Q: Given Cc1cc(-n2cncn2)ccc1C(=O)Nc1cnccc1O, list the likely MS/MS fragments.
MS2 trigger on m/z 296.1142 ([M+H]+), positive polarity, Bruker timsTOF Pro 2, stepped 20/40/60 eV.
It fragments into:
+ below 5%: 78.035	158.072 | ++ 5-30%: 77.040	104.050	132.046	159.057	278.104 | +++ above 30% of base peak: 186.068
CCS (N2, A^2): 175.6
